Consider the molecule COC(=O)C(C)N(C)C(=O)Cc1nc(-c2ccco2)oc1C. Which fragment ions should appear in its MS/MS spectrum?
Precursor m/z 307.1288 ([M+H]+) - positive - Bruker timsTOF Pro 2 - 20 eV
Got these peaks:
118.0867 18
162.0557 24
190.0505 17
247.1081 100
275.1033 29
307.1296 16
Ion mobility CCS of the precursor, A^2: 171.0
